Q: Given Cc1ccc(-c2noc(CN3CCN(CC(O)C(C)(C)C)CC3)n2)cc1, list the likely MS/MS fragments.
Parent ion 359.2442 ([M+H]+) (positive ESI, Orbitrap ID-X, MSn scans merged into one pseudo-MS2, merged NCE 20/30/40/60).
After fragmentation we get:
mz 42.0338 abund 3 | mz 56.0494 abund 3 | mz 57.0698 abund 8 | mz 58.0651 abund 10 | mz 70.0650 abund 11 | mz 83.0603 abund 3 | mz 86.0599 abund 6 | mz 97.0759 abund 3 | mz 98.0837 abund 20 | mz 100.0756 abund 4 | mz 113.1072 abund 6 | mz 143.1178 abund 10 | mz 199.1805 abund 100 | mz 359.2440 abund 17
